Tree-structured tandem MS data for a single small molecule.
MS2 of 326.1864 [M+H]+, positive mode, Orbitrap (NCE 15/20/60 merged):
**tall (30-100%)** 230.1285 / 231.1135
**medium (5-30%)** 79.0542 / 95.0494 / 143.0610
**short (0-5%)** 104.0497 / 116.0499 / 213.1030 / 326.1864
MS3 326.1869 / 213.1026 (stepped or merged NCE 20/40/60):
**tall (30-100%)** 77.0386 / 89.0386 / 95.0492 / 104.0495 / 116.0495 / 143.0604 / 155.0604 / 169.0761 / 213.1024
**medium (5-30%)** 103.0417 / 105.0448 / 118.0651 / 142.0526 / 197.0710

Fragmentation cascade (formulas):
C19H24N3O2+, minus C6H11NO gives C13H13N2O+
Question: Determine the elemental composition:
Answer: C19H23N3O2
Question: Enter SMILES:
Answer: CC(C)c1cc(C(=O)NC2C=CC(CO)C2)nn1-c1ccccc1
